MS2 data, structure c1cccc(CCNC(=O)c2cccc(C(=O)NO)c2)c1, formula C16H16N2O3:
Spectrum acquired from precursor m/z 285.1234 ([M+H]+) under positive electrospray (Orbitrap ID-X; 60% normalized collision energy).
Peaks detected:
79.0540 33
81.0333 8
90.0336 62
95.0489 14
103.0541 22
104.0255 8
105.0697 100
123.0240 6
136.0393 20
146.0235 12
146.0352 10
164.0343 6
